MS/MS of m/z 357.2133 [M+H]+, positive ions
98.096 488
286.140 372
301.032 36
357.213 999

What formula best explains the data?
C22H26F2N2
Output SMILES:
Fc1ccc(C2CCCN(CCN3CCCC3)c3cc(F)ccc32)cc1
Instrument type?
Orbitrap ID-X
Energy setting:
NCE 20
